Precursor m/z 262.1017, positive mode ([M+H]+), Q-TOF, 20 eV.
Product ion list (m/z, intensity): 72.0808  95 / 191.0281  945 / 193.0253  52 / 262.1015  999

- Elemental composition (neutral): C13H15N3OS
- Substructure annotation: amide; pyrrolidine; thiophene; pyrazole
- Molecular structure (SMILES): Cc1ccc(-c2cc(C(=O)N3CCCC3)n[nH]2)s1
